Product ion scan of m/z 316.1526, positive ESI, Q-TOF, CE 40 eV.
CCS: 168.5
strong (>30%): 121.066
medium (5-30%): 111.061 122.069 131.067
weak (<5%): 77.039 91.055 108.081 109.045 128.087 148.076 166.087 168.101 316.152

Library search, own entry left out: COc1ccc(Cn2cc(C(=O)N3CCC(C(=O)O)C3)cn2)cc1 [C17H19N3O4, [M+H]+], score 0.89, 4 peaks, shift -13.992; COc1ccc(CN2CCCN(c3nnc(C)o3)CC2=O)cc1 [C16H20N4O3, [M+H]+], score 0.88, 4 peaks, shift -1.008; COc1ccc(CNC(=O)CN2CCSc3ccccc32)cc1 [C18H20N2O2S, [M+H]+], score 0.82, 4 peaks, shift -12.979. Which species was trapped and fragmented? [M+H]+. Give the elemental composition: C16H20F3NO2. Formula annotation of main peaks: 131.067 C7H9F2+, 109.045 C7H6F+, 91.055 C7H7+. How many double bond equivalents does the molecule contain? 6. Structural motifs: amide; methoxy; benzene ring; trifluoromethyl. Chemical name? 2-(4-methoxyphenyl)-N-[2-(trifluoromethyl)cyclohexyl]acetamide. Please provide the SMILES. COc1ccc(CC(=O)NC2CCCCC2C(F)(F)F)cc1.
